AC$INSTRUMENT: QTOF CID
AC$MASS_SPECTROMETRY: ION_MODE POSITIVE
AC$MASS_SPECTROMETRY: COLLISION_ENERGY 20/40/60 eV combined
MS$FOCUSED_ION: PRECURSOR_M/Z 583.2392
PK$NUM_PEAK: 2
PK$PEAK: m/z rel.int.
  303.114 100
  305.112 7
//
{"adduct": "[2M+Na]+", "neutral_mass": "280.1245", "formula": "C14H20N2O2S"}
